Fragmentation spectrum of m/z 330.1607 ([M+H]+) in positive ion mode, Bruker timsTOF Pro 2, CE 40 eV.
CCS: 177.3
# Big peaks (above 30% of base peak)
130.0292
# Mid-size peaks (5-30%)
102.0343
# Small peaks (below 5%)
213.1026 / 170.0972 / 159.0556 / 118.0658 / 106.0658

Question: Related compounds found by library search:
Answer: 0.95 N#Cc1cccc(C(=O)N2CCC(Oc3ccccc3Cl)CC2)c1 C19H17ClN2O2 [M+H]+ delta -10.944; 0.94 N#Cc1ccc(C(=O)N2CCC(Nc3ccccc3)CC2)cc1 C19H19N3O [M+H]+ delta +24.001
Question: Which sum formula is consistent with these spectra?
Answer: C21H19N3O
Question: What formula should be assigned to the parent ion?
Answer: C21H20N3O+
Question: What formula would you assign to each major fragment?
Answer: 213.1026 C13H13N2O+, 159.0556 C9H7N2O+, 130.0292 C8H4NO+, 118.0658 C8H8N+, 102.0343 C7H4N+
Question: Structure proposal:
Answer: N#Cc1cccc(C(=O)N2CCC(c3cc4ccccc4[nH]3)CC2)c1
